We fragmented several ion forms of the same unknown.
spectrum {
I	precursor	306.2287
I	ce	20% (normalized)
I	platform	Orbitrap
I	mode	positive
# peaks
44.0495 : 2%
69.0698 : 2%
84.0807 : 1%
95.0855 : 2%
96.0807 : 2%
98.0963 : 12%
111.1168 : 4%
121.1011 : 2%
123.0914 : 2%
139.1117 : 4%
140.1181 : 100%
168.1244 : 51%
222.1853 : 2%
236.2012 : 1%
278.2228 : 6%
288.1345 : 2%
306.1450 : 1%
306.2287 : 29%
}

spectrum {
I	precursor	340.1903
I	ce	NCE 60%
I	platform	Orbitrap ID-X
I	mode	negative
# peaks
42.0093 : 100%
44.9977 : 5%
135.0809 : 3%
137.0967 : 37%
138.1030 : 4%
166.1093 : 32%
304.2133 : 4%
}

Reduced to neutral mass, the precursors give 305.2214 from 306.2287 as [M+H]+; 305.2209 from 340.1903 as [M+Cl]-.
1. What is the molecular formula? C16H27N5O
2. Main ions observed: from the [M+H]+ precursor, 168.1244 C7H14N5+, 139.1117 C9H15O+, 111.1168 C8H15+, 98.0963 C6H12N+
3. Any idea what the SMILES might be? CC1CCCCC1CC(=O)N1CCCC(Cc2nn[nH]n2)C1
